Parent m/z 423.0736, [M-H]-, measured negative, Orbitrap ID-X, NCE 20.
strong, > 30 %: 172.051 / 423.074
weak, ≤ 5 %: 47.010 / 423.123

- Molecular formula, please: C18H15F3N4O3S
- Which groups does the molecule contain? sulfonamide, benzene ring, furan, imidazole, pyrazole, trifluoromethyl
- Annotation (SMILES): O=S(=O)(NCCn1ccn2nc(-c3ccco3)cc12)c1ccc(C(F)(F)F)cc1
